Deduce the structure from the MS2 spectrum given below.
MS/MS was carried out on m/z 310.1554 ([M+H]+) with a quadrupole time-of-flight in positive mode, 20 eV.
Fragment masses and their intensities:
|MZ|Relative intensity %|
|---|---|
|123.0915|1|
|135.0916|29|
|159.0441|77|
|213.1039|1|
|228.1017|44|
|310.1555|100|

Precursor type [M+H]+; M(neutral) = 310.1554 - 1.0073 = 309.1481 Da.
Accurate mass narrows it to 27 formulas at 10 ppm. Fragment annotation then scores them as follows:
C11H19N9S -0.9 ppm, 100%
C18H19N3O2 +1.3 ppm, 100%
C8H17F2N9O2 +2.6 ppm, 100%
C13H20ClN7 +4.1 ppm, 100%
Coverage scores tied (C18H19N3O2, C11H19N9S); formula set to C18H19N3O2 (+1.3 ppm, RDBE 11).
So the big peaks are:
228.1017 C14H14NO2+, loss of C4H6N2
159.0441 C10H7O2+, loss of C8H13N3
135.0916 C8H11N2+, loss of C10H9NO2
Rough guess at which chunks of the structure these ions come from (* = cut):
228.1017 *C1CCCN1C(=O)c1cc2cc(C)ccc2o1
159.0441 *C(=O)c1cc2cc(C)ccc2o1
135.0916 *CCCC(*)c1cnn(C)c1
The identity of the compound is N1(C(=O)c2cc3cc(C)ccc3o2)CCCC1c1cnn(C)c1, formula C18H19N3O2.
